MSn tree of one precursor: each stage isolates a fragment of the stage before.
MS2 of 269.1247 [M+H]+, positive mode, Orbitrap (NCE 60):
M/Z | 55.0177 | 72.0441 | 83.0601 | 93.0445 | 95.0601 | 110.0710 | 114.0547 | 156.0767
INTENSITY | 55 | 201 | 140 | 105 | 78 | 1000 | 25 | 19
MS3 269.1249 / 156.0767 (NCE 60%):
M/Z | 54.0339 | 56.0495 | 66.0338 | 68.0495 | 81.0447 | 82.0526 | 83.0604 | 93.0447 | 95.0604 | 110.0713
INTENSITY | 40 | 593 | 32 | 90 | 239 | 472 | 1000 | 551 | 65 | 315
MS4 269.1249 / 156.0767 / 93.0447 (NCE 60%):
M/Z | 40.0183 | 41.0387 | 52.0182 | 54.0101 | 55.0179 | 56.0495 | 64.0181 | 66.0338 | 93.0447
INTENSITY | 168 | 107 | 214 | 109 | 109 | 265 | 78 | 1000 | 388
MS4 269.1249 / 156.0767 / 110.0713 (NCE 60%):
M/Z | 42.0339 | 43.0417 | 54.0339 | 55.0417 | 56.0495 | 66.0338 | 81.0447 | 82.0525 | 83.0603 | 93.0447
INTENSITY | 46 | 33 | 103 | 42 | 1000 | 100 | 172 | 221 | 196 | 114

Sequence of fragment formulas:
C11H17N4O4+, minus C5H7NO2 gives C6H10N3O2+, minus CH5NO2 gives C5H5N2+
C11H17N4O4+, minus C5H7NO2 gives C6H10N3O2+, minus CH2O2 gives C5H8N3+
1. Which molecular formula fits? C11H16N4O4
2. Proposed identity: Acetylcarnosine
3. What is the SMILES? CC(=O)NCCC(=O)NC(Cc1cnc[nH]1)C(=O)O
